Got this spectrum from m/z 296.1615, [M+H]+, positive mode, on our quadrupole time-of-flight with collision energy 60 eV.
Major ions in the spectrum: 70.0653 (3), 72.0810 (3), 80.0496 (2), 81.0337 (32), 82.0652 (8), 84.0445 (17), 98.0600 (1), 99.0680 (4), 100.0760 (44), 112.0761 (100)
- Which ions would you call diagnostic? 100.0760 = methylene-morpholinium
- Chemical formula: C14H21N3O4
- Translate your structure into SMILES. CC1OCCN(CC(=O)N(C)Cc2ccco2)C1C(N)=O
